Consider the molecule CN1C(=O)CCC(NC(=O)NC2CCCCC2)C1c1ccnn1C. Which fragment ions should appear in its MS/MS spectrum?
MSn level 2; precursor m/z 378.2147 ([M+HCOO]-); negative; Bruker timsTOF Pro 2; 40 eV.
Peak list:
**s (above 30% of base peak)** 125.072 [C6H9N2O-] / 141.103 [C7H13N2O-]
**m (5-30%)** 82.031 [C4H4NO-]
**w (below 5%)** 190.098 [C10H12N3O-]
Collision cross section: 195.0
